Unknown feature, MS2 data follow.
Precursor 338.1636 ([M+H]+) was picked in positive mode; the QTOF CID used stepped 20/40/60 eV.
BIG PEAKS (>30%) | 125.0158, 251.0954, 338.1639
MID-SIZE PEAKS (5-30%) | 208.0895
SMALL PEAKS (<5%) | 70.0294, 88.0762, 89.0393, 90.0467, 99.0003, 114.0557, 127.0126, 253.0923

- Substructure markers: 125.0158 = chlorobenzyl
- From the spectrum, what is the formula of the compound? C17H24ClN3O2
- Which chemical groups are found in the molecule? tertiary amine; urea; benzene ring; piperidine; morpholine; aryl chloride
- Which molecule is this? N-{1-[(4-chlorophenyl)methyl]piperidin-4-yl}morpholine-4-carboxamide
- Structure, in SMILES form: O=C(NC1CCN(Cc2ccc(Cl)cc2)CC1)N1CCOCC1
